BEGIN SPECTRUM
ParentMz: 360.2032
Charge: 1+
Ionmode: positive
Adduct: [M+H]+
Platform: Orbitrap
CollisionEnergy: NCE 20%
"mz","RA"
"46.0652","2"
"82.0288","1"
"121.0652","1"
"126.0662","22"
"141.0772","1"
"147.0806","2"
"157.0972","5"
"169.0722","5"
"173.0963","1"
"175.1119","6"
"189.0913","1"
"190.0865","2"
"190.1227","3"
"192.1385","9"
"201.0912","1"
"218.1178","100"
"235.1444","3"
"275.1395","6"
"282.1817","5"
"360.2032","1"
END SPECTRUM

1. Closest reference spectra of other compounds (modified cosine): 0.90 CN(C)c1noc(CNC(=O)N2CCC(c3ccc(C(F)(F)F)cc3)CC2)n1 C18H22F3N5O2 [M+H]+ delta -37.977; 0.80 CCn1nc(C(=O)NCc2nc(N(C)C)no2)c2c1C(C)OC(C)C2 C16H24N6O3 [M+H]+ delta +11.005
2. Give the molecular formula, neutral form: C18H25N5O3
3. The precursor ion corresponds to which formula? C18H26N5O3+
4. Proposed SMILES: COc1cccc(C2CCN(C(=O)NCc3nc(N(C)C)no3)CC2)c1
